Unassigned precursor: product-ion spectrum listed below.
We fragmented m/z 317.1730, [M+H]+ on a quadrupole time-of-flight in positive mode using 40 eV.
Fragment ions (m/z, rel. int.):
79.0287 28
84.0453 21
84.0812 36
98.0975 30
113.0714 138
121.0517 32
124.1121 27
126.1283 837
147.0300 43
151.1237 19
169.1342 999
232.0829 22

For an [M+H]+ ion, the uncharged species has mass 317.1730 - 1.0073 = 316.1657 Da.
Accurate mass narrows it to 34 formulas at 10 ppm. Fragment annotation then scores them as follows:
C13H25N4O3P -2.2 ppm, 98%
C15H20N6O2 +3.0 ppm, 100%
C15H28N2OS2 +4.5 ppm, 100%
C10H21ClN10 +5.7 ppm, 99%
C14H24N2O6 +7.2 ppm, 100%
Fragment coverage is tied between C15H20N6O2 and C14H24N2O6; the assignment is C15H20N6O2 (+3.0 ppm, RDBE 9).
Main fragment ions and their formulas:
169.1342 C9H17N2O+, loss of C6H4N4O
147.0300 C6H3N4O+, loss of C9H18N2O
126.1283 C8H16N+, loss of C7H5N5O2
121.0517 C5H5N4+, loss of C10H16N2O2
113.0714 C5H9N2O+, loss of C10H12N4O
84.0812 C5H10N+, loss of C10H11N5O2; tetrahydropyridinium (piperidine type)
Everything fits N-[1-(piperidin-1-yl)propan-2-yl]-3-(pyrazin-2-yl)-1,2,4-oxadiazole-5-carboxamide, C15H20N6O2, SMILES CC(CN1CCCCC1)NC(=O)c1nc(-c2cnccn2)no1.
